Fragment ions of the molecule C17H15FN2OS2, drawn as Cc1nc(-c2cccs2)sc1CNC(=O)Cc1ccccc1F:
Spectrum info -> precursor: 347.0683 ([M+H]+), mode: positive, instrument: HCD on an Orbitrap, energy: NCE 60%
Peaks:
**Weak (≤ 5 %)** 73.0106
**Medium (5–30 %)** 182.0095,109.0447,110.0058,195.0173,102.0371,68.0494,44.9794
**Strong (> 30 %)** 194.0094,126.9670,85.0106
